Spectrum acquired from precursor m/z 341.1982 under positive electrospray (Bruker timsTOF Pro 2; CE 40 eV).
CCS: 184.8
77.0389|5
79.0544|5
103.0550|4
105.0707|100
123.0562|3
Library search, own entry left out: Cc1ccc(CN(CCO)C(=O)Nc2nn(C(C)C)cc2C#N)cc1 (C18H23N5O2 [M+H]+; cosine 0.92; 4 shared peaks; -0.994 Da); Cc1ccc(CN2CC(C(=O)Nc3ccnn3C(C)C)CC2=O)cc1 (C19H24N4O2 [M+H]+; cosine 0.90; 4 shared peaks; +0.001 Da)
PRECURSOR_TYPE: [M+H]+
Candidate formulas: C19H24N4O2 (+2.9 ppm), C14H30FN2O4P (-5.3 ppm), C16H34ClO3P (-7.3 ppm), C12H29N4O5P (+9.9 ppm); 36 CHNOPSFCl formulas within 10 ppm
Give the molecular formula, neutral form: C19H24N4O2
Identify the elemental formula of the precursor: C19H25N4O2+
Which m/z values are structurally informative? 77.0389 = phenyl
What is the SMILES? Cc1ccc(Cn2nc(C)c(C(=O)N3CCNC(=O)CC3)c2C)cc1
